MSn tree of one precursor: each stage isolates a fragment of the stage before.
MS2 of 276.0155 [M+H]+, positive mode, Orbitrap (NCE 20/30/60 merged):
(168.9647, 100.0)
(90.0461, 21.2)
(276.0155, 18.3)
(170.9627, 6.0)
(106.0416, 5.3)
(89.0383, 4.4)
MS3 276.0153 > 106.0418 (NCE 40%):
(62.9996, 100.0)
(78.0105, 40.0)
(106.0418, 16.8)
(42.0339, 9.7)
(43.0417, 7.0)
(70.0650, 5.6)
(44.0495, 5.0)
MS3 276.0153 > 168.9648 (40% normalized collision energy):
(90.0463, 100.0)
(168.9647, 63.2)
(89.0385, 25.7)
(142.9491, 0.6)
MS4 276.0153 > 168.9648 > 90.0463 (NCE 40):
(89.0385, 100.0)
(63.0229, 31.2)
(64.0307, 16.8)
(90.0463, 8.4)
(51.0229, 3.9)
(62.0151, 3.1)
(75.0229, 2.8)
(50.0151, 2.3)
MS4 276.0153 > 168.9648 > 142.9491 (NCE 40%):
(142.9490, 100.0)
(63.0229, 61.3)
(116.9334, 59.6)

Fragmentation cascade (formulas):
C11H16BrClN+ -(C7H7Br)-> C4H9ClN+
C11H16BrClN+ -(C4H10ClN)-> C7H6Br+ -(Br)-> C7H6+
C11H16BrClN+ -(C4H10ClN)-> C7H6Br+ -(C2H2)-> C5H4Br+
Formula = C11H15BrClN
Class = Benzene and substituted derivatives / Phenylmethylamines
Smiles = CCN(CCCl)Cc1ccccc1Br
Name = DSP 4
